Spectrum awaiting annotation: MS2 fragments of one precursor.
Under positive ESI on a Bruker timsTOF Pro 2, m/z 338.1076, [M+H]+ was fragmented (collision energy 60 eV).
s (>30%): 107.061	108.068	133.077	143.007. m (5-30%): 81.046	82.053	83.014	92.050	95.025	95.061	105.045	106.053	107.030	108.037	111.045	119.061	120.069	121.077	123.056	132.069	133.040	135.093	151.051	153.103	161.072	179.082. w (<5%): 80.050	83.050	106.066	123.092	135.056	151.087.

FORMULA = C16H17ClFN3O2
SMILES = C1CCC(C(=O)NCc2c(F)cccc2Cl)C(c2ncc[nH]2)O1
